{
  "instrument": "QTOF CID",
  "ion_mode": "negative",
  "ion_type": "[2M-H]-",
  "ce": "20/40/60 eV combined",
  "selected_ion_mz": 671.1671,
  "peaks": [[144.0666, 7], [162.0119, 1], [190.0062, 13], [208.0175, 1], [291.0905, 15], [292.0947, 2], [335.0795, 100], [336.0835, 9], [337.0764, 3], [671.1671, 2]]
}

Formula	C16H17ClN2O4
Precursor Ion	C32H33Cl2N4O8-
Smiles	C(C(=O)O)C1CN(C(=O)Cc2c[nH]c3cc(Cl)ccc23)CCO1
Name	2-{4-[2-(6-chloro-1H-indol-3-yl)acetyl]morpholin-2-yl}acetic acid
